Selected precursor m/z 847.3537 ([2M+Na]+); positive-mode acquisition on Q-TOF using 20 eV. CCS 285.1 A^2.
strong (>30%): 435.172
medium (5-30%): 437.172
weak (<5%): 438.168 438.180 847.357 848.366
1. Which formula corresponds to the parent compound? C23H28N2O3S
2. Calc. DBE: 11
